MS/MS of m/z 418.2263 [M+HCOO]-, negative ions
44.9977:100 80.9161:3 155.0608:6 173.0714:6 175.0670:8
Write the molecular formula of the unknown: C20H28FN5O. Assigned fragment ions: 175.0670 C10H8FN2-, 173.0714 C10H9N2O-, 155.0608 C10H7N2-. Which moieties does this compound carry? tertiary amine, urea, benzene ring, pyrrolidine, imidazole, aryl fluoride. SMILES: CCCN1CCC(CNC(=O)NCc2ccc(-n3ccnc3C)c(F)c2)C1. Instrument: Orbitrap ID-X. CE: NCE 60.
